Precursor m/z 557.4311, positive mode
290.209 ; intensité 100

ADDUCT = [2M+Na]+
FORMULA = C16H29NO2
PRECURSOR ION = C32H58N2NaO4+
FRAGMENTS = 290.209 C16H29NNaO2+
INSTRUMENT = Bruker timsTOF Pro 2
COLLISION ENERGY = 20 eV
CCS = 251.7
